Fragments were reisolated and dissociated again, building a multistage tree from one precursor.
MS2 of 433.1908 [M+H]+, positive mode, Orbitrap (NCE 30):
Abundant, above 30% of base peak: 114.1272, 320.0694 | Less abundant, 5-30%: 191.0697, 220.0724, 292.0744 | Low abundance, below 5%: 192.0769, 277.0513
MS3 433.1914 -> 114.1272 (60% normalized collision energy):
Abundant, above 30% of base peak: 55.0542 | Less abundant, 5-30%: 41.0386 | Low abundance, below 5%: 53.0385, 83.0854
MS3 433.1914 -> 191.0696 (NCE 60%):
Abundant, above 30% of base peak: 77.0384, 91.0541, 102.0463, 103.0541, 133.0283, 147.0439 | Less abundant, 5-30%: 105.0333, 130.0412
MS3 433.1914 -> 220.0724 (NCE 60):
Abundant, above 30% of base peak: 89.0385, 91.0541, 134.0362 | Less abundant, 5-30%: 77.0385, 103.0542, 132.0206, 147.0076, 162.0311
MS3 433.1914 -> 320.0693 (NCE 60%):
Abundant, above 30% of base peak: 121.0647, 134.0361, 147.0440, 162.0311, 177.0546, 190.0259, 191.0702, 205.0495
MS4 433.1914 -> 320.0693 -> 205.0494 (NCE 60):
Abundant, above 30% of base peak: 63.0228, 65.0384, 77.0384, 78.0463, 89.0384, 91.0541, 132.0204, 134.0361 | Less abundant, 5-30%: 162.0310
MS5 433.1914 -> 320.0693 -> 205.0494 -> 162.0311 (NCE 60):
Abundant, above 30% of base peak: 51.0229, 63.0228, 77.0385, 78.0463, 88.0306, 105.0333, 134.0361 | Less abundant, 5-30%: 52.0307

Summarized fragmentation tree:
C21H29N4O4S+ -(C14H13N3O4S)-> C7H16N+
C21H29N4O4S+ -(C10H18N4OS)-> C11H11O3+
C21H29N4O4S+ -(C7H15N)-> C14H14N3O4S+
{"formula": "C21H28N4O4S", "smiles": "COc1ccc(C(c2sc3ncnn3c2O)N(C)C2CCCCC2)c(OC)c1OC"}
